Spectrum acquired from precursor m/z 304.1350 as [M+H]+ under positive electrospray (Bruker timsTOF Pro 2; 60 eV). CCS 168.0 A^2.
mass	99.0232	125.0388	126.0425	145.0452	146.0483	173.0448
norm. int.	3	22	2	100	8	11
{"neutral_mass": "303.1271", "candidate_formulas": "C11H24Cl2FN3O (-1.1 ppm), C17H18FNO3 (+2.2 ppm), C15H15F2N5 (-6.0 ppm); 35 CHNOPSFCl formulas within 10 ppm", "formula": "C17H18FNO3", "smiles": "C(O)C1CC(OC)CN1C(=O)c1ccc(F)c2ccccc12"}
